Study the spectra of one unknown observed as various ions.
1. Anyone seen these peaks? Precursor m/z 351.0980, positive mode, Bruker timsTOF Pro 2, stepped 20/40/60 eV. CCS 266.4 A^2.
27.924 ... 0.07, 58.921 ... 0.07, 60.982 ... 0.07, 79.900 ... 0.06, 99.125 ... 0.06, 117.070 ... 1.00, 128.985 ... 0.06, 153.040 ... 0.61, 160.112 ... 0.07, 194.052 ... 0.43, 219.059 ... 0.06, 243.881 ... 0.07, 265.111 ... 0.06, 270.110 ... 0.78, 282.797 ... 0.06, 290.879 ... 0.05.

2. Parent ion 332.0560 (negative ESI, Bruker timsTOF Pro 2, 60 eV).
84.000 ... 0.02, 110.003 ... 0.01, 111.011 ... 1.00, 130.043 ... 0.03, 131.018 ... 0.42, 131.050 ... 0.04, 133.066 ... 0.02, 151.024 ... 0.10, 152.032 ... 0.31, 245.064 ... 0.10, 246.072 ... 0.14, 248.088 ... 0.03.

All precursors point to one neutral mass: 333.0642 from 351.0980 as [M+NH4]+, 333.0633 from 332.0560 as [M-H]-.
- Assigned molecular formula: C17H13F2NO2S
- Fragmentation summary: from the [M-H]- precursor, 152.032 C8H4F2N-, 111.011 C8HN-
- Inferred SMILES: C#Cc1cc(F)c(NS(=O)(=O)c2ccc3c(c2)CCC3)c(F)c1
